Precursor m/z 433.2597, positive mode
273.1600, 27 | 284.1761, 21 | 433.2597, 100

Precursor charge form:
[M+H]+
What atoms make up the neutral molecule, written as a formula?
C26H32N4O2
Molecular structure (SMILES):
Cc1cc(C)cc(NC(=O)CN2CCC(C(=O)NCCc3c[nH]c4ccccc34)CC2)c1
MS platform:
Orbitrap ID-X
Energy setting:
NCE 20%
